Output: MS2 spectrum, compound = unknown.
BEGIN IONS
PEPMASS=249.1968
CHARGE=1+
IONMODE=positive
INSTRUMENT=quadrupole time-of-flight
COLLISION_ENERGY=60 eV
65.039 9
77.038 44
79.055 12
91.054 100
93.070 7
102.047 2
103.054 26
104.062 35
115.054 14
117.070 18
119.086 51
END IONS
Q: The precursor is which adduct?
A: [M+H]+
Q: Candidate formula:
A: C15H24N2O
Q: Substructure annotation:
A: amide, secondary amine, benzene ring
Q: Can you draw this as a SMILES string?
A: Cc1ccc(CNC(C)(C(N)=O)C(C)C)cc1C
